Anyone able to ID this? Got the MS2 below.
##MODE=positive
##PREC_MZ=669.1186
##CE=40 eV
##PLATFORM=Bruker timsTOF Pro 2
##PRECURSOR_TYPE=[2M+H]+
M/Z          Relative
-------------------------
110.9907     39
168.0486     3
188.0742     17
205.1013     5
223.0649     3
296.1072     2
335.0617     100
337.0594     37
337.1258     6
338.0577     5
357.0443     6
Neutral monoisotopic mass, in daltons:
334.0543
MolecularFormula:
C16H15ClN2O2S
Determine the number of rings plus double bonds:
10
Which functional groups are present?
amide; lactam; benzene ring; thiophene; aryl chloride
Identify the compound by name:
N-[1-(2-chlorophenyl)-2-oxopyrrolidin-3-yl]-N-methylthiophene-3-carboxamide
2D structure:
CN(C(=O)c1ccsc1)C1CCN(c2ccccc2Cl)C1=O
